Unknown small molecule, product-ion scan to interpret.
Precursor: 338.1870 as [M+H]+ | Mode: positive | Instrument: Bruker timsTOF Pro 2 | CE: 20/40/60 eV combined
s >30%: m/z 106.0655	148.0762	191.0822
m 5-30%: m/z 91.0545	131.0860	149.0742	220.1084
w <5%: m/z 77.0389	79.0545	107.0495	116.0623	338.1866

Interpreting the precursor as [M+H]+ gives M = 338.1870 - 1.0073, i.e. 337.1797 Da.
A 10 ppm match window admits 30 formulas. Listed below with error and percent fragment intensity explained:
C17H24FN3O3 -1.3 ppm, 91%
C20H23N3O2 +2.1 ppm, 91%
C18H28NO3P -2.8 ppm, 67%
C17H27N3O2S -7.9 ppm, 91%
Equal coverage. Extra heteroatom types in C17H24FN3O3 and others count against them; C20H23N3O2 stands (+2.1 ppm, RDBE 11).
Can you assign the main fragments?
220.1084 C11H14N3O2+, loss of C9H10
191.0822 C10H11N2O2+, loss of C10H13N
148.0762 C9H10NO+, loss of C11H14N2O
131.0860 C10H11+, loss of C10H13N3O2
106.0655 C7H8N+, loss of C13H16N2O2
91.0545 C7H7+, loss of C13H17N3O2; benzyl/tropylium
79.0545 C6H7+, loss of C14H17N3O2
Fragmentation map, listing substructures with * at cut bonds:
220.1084 *CN(*)C(=O)NCc1cccc(NC(C)=O)c1
191.0822 *C(=O)NCc1cccc(NC(C)=O)c1
148.0762 *Cc1cccc(NC(C)=O)c1
131.0860 *CC(C)C(*)c1ccccc1
Note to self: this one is CC(=O)Nc1cccc(CNC(=O)N2CC(C)C2c2ccccc2)c1, C20H23N3O2.
